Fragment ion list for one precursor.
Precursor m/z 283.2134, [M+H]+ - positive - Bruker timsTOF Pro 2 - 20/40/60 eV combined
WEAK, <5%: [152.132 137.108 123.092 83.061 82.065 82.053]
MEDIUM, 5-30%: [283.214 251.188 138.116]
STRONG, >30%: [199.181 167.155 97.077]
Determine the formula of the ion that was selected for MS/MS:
C14H27N4O2+
Molecular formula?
C14H26N4O2
SMILES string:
COC(C)(CC)CN1CCN(C)C(c2nc(C)no2)C1
